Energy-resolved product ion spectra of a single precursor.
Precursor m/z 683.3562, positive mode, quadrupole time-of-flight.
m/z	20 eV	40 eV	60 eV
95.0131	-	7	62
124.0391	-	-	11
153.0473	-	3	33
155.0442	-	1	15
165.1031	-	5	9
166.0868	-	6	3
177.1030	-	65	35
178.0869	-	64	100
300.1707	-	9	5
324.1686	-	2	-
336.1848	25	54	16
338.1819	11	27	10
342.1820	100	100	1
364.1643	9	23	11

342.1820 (C19H24N3O3+) rules the low-energy spectrum, and 178.0869 (C10H12NO2+) rules the high-energy one.
Q: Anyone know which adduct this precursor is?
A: [2M+H]+
Q: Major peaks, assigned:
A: 342.1820 C19H24N3O3+, 178.0869 C10H12NO2+, 177.1030 C10H13N2O+, 124.0391 C6H6NO2+, 95.0131 C5H3O2+
Q: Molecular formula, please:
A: C19H23N3O3
Q: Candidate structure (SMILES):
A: CC(=O)Nc1cc(NC2CCN(C(=O)c3ccoc3)CC2)ccc1C
Q: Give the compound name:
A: N-(5-{[1-(furan-3-carbonyl)piperidin-4-yl]amino}-2-methylphenyl)acetamide
